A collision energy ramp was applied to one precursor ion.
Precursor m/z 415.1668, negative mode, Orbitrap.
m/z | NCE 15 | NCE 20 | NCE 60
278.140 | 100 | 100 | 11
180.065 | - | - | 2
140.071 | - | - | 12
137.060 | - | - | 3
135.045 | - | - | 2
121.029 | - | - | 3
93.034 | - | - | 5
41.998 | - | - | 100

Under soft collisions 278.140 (C15H20NO4-) leads; under hard collisions 41.998 (CNO-) leads.
Adduct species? [M-H]-. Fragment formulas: 278.140 C15H20NO4-; 140.071 C7H10NO2-; 41.998 CNO-. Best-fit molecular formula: C22H25FN2O5. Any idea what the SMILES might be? COc1ccc(C(=O)NC2CCCC(OC(=O)Nc3ccc(F)cc3)C2)c(OC)c1.
